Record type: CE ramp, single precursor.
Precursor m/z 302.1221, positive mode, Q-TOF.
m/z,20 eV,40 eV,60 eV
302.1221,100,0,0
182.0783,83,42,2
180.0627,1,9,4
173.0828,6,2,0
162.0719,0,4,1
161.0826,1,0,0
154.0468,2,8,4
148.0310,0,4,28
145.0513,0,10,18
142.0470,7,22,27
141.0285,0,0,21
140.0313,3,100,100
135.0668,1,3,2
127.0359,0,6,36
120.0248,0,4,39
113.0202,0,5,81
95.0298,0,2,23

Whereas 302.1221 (C15H14F2N5+) is the most intense fragment under gentle conditions, 140.0313 (C7H4F2N+) prevails under harsh ones.
- Ion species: [M+H]+
- Major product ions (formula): 182.0783 C10H10F2N+; 145.0513 C7H5N4+; 142.0470 C7H6F2N+; 140.0313 C7H4F2N+; 127.0359 C7H5F2+; 120.0248 C7H3FN+; 113.0202 C6H3F2+; 95.0298 C6H4F+
- What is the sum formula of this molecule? C15H13F2N5
- Elucidated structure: N#Cc1nccnc1NC1CCN(c2ccc(F)cc2F)C1
